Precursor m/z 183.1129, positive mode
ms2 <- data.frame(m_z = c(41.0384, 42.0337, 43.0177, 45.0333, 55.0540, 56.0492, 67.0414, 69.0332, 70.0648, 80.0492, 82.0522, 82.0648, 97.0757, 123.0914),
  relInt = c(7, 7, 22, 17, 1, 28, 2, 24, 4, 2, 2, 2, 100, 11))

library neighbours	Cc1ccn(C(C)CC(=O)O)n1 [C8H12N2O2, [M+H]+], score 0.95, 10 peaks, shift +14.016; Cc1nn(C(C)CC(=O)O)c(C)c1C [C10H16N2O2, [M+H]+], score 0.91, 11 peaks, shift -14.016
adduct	[M+H]+
formula	C9H14N2O2
name	3-(3,5-dimethyl-1H-pyrazol-1-yl)butanoic acid
smiles	Cc1cc(C)n(C(C)CC(=O)O)n1
instrument	Orbitrap ID-X
collision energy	NCE 60
